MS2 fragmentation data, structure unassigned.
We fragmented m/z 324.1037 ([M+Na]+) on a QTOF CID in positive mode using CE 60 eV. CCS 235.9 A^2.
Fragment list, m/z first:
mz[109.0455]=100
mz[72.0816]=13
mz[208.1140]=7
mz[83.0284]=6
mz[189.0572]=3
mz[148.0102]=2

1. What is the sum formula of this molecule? C14H20FNO3S
2. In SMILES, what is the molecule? c1(CC(=O)N(C)C(C)CS(=O)(=O)CC)ccccc1F
